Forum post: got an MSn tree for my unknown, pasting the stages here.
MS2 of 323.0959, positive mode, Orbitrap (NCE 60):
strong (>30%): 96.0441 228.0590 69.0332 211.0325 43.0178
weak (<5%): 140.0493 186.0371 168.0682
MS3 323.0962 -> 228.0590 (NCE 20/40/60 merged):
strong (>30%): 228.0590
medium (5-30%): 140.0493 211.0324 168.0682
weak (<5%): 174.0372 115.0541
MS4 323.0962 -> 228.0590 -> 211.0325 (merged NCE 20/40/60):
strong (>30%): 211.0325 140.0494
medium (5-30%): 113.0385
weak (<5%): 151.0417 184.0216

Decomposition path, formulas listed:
C17H15N4OS+ -(C5H5NO)-> C12H10N3S+ -(H3N)-> C12H7N2S+
Adduct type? [M+H]+
Write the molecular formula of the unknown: C17H14N4OS
SMILES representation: Cc1ocnc1CNc1ncnc2sc(-c3ccccc3)cc12
